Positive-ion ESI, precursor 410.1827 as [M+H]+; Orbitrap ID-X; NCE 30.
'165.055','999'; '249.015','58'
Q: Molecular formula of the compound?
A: C21H23N5O4
Q: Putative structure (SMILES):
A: n1(-c2nc(=O)c(C)c(C)[nH]2)nc(C2CC2)cc1NC(=O)c1ccc(OC)cc1OC
